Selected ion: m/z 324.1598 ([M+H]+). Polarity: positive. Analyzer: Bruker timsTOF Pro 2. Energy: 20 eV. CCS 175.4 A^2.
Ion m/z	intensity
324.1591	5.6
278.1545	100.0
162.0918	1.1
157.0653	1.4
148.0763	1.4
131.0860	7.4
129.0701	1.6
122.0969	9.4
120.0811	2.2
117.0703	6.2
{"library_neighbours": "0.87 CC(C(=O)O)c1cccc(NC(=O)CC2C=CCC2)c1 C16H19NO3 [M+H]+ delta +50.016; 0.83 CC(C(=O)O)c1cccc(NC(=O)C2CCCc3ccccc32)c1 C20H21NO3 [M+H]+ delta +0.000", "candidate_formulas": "C20H21NO3 (+1.2 ppm), C15H22ClN5O (+3.8 ppm), C14H23F2NO5 (-5.9 ppm), C10H22ClF4N5 (+7.9 ppm); 33 CHNOPSFCl formulas within 10 ppm", "formula": "C20H21NO3", "fragments": "278.1545 C19H20NO+; 131.0860 C10H11+; 122.0969 C8H12N+", "smiles": "CC(C(=O)O)c1cccc(NC(=O)CC2CCc3ccccc32)c1"}
